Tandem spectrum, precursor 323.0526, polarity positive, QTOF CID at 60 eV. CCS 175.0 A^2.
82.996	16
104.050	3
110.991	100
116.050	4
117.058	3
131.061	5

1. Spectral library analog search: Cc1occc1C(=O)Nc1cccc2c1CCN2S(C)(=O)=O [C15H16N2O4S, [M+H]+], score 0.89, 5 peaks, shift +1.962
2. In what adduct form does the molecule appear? [M+H]+
3. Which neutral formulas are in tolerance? C14H14N2O3S2 (+2.3 ppm), C19H11FO2S (-3.3 ppm), C12H16FO5PS (+4.1 ppm), C15H15O4PS (+7.6 ppm); 100 CHNOPSFCl formulas within 10 ppm
4. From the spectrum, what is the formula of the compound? C14H14N2O3S2
5. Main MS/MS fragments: 131.061 C8H7N2+, 117.058 C8H7N+, 116.050 C8H6N+, 110.991 C5H3OS+, 82.996 C4H3S+
6. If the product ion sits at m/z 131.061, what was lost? C6H8O3S2
7. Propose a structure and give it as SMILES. CS(=O)(=O)N1CCc2c(NC(=O)c3ccsc3)cccc21
